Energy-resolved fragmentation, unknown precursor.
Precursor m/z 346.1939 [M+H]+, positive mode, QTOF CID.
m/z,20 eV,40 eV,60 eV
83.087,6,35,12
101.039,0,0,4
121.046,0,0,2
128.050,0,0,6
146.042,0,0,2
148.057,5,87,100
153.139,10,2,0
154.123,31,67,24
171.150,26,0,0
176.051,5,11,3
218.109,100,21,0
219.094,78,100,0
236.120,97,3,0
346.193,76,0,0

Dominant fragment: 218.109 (C12H13FN3+) at low energy, 148.057 (C9H7FN+) at high energy.
Question: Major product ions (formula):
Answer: 236.120 C12H15FN3O+; 219.094 C12H12FN2O+; 218.109 C12H13FN3+; 176.051 C10H7FNO+; 171.150 C9H19N2O+; 154.123 C9H16NO+; 148.057 C9H7FN+; 83.087 C6H11+
Question: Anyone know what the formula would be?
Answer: C19H24FN3O2
Question: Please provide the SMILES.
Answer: O=C(Cc1c[nH]c2cc(F)ccc12)NCCNC(=O)C1CCCCC1
Question: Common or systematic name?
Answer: N-[2-(cyclohexylformamido)ethyl]-2-(6-fluoro-1H-indol-3-yl)acetamide
